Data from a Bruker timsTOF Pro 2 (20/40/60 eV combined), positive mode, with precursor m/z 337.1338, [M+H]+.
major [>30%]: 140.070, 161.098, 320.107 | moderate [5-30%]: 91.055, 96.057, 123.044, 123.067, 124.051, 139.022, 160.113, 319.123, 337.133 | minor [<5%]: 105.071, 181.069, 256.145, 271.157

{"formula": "C15H20N4O3S", "smiles": "Cc1[nH]nc(C(N)=O)c1NS(=O)(=O)c1ccc(CC(C)C)cc1"}
